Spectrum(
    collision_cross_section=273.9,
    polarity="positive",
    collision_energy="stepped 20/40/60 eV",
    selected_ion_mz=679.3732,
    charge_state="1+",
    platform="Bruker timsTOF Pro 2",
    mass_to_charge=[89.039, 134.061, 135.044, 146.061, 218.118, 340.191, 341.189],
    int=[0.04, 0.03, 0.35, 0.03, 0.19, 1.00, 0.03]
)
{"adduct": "[2M+H]+", "formula": "C21H25NO3", "fragments": "340.191 C21H26NO3+; 218.118 C13H16NO2+; 135.044 C8H7O2+; 89.039 C7H5+", "smiles": "Cc1cccc(C)c1OC1CCN(C(=O)c2cccc(CO)c2)CC1"}
